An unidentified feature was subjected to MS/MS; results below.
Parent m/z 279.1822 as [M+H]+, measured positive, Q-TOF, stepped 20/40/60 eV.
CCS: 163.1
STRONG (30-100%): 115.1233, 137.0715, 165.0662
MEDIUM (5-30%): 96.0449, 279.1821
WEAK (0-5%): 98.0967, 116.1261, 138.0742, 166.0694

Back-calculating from [M+H]+, 279.1822 - 1.0073 yields a neutral mass of 278.1749 Da.
The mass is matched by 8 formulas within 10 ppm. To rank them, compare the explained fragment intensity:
C14H22N4O2 +2.3 ppm, 95%
C9H23ClN8 +5.4 ppm, 91%
C11H23FN4O3 -1.8 ppm, 23%
C12H27N2O3P -3.6 ppm, 23%
Going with C14H22N4O2 here - most fragments fit it, +2.3 ppm off, RDBE 6.
MS2 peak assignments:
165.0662 C8H9N2O2+, loss of C6H14N2
137.0715 C7H9N2O+, loss of C7H14N2O
115.1233 C6H15N2+, loss of C8H8N2O2
96.0449 C5H6NO+, loss of C9H17N3O
Pieces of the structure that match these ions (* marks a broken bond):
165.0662 *C(=O)Cc1c(C)nc(C)[nH]c1=O
137.0715 *Cc1c(C)nc(C)[nH]c1=O
115.1233 *N1CC(C)NC(C)C1
This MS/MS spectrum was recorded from Cc1nc(C)c(CC(=O)N2CC(C)NC(C)C2)c(=O)[nH]1, which has the formula C14H22N4O2.
Caveat: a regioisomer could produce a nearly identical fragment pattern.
